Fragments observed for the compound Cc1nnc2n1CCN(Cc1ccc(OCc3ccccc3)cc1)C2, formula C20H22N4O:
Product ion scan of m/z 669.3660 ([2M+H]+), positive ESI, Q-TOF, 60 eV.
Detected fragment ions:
• 335.1871 (1000) = C20H23N4O+
• 138.0904 (265)
• 91.0543 (140) = C7H7+
• 111.0790 (74)
• 137.0819 (33) = C6H9N4+
